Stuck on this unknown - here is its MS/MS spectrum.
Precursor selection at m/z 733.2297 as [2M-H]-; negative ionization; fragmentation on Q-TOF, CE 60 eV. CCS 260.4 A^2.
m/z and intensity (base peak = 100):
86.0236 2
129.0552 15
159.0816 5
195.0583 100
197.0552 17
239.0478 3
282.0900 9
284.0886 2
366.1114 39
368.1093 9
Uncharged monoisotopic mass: 367.1187
Give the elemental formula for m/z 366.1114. C18H21ClNO5-
Based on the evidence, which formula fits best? C18H22ClNO5
RDBE: 8
SMILES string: O=C(O)CC1CN(C(=O)C2(c3ccc(Cl)cc3)CCOCC2)CCO1
